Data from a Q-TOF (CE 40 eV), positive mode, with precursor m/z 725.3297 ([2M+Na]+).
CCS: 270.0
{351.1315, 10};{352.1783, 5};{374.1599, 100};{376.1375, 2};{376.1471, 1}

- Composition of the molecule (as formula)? C19H21N5O2
- Fragment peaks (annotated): 374.1599 C19H21N5NaO2+
